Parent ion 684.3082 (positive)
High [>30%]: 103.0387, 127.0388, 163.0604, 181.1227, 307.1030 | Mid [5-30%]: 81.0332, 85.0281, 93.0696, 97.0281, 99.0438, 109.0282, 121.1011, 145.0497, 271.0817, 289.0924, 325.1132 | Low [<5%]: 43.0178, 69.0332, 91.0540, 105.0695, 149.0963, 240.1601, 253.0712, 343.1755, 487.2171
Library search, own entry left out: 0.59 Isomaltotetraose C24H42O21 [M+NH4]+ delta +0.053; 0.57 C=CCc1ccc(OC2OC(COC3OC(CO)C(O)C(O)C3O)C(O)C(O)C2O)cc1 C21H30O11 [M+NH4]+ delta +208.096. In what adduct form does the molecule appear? [M+NH4]+. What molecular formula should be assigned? C29H46O17. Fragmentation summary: 307.1030 C12H19O9+; 181.1227 C11H17O2+; 163.0604 C6H11O5+; 127.0388 C6H7O3+; 103.0387 C4H7O3+. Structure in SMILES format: C=CC(C)(CCC=C(C)C(=O)OC)OC1OC(COC(=O)CC(C)(O)CC(=O)O)C(OC2OC(CO)C(O)C(O)C2O)C(O)C1O. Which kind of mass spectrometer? Orbitrap ID-X. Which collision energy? merged NCE 15/20/60.
